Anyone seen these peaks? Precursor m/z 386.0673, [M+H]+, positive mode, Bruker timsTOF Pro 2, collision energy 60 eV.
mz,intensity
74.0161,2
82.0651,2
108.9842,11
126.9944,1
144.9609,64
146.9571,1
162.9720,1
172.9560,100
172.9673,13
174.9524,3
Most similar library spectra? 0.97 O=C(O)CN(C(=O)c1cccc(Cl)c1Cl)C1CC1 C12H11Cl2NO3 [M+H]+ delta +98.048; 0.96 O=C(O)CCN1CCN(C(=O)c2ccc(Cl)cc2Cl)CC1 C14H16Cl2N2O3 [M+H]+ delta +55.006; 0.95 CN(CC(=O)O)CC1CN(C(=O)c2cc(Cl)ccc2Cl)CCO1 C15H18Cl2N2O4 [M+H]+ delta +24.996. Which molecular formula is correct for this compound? C16H17Cl2N3O4. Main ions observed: 172.9560 C7H3Cl2O+; 144.9609 C6H3Cl2+; 108.9842 C6H2Cl+. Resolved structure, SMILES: COCc1noc(C2(NC(=O)c3ccc(Cl)cc3Cl)CCOCC2)n1.
